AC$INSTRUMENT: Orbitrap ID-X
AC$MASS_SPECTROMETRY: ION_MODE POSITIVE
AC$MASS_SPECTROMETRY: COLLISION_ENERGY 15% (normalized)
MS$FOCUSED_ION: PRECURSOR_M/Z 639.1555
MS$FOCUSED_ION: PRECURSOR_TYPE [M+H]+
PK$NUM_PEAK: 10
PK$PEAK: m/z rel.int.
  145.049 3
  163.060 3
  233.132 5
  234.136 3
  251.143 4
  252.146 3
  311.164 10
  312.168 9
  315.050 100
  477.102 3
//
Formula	C28H30O17
Precursor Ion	C28H31O17+
Fragments	315.050 C16H11O7+
Class	Flavonoids / Flavonoid glycosides
Smiles	O=c1c(OC2OC(CO)C(O)C(O)C2OC2OC(CO)C(O)C(O)C2O)c(-c2ccc(O)cc2)oc2cc3c(c(O)c12)OCO3
